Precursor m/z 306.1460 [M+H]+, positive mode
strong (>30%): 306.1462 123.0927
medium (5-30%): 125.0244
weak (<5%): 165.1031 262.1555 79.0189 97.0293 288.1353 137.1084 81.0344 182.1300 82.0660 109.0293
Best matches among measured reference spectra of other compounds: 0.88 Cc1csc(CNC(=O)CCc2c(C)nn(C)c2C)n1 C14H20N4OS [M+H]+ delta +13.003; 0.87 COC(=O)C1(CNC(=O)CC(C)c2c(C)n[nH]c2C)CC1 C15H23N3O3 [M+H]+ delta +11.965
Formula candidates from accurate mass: C18H18F3N (-1.3 ppm), C15H19N3O4 (+3.8 ppm), C12H23N3O4S (-7.2 ppm), C10H17F2N7O2 (-8.0 ppm); 28 CHNOPSFCl formulas within 10 ppm
Best-fit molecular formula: C15H19N3O4
Annotated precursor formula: C15H20N3O4+
Peak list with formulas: 262.1555 C14H20N3O2+, 165.1031 C9H13N2O+, 125.0244 C6H5O3+, 123.0927 C7H11N2+, 79.0189 C5H3O+
Output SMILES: Cc1nn(C)c(C)c1CCC(=O)NCc1ccc(C(=O)O)o1
Instrument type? Bruker timsTOF Pro 2
Energy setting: 20/40/60 eV combined
